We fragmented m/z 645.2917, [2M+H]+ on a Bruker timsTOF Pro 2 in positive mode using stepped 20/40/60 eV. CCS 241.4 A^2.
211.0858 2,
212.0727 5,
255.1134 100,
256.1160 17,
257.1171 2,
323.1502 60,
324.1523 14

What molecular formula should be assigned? C18H18N4O2. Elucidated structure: Cc1cccc(-c2ccc(C(=O)NCCn3ccnc3)c(=O)[nH]2)c1.
